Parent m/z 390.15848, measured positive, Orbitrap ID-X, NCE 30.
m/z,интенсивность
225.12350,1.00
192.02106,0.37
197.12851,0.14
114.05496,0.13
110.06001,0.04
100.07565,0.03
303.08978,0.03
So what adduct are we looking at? [M+H]+. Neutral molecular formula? C20H24ClN3O3. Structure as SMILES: Cn1c(C(=O)N2CCCC(C(=O)N3CCOCC3)C2)c(Cl)c2ccccc21.
